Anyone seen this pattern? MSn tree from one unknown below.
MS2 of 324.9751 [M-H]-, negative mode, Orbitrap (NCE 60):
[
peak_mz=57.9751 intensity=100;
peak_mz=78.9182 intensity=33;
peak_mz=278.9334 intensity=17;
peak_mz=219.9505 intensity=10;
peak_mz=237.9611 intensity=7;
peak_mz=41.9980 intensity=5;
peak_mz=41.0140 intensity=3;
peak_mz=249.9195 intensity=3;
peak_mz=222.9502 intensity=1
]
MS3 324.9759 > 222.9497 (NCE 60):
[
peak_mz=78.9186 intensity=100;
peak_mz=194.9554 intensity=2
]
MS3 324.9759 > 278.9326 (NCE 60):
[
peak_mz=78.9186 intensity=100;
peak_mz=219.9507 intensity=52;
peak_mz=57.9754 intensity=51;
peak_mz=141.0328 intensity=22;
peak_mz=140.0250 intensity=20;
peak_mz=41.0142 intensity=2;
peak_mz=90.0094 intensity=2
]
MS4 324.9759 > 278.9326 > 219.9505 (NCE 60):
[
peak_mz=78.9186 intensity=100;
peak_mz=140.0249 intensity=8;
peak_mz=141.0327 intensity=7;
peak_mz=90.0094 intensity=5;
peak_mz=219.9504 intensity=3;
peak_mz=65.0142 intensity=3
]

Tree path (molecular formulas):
C11H10BrN4OS- -(C2H6O)-> C9H4BrN4S- -(CHNS)-> C8H3BrN3-
{"formula": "C11H11BrN4OS", "class": "Organosulfur compounds > Thioethers > Aryl thioethers", "smiles": "CCSc1nc(=O)c(-c2cc(Br)ccc2N)n[nH]1"}
